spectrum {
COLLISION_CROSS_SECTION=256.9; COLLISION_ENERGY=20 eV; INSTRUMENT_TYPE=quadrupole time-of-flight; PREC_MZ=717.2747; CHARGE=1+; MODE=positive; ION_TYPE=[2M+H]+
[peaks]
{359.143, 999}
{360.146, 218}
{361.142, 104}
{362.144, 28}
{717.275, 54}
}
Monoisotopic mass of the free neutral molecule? 358.1351. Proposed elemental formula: C19H22N2O3S.
